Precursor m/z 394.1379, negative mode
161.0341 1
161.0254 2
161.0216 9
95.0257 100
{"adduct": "[M-H]-", "neutral_mass": "395.1457", "candidate_formulas": "C19H20F3N3O3 (-1.3 ppm), C21H27ClFNOS (-8.6 ppm), C10H26FN5O8S (-8.7 ppm); 130 CHNOPSFCl formulas within 10 ppm", "formula": "C19H20F3N3O3", "fragments": "161.0216 C7H4F3O-", "name": "N-[4-(pyrazin-2-yloxy)cyclohexyl]-2-[3-(trifluoromethyl)phenoxy]acetamide", "smiles": "O=C(COc1cccc(C(F)(F)F)c1)NC1CCC(Oc2cnccn2)CC1", "instrument": "Bruker timsTOF Pro 2", "collision_energy": "20 eV", "ccs": "198.3"}
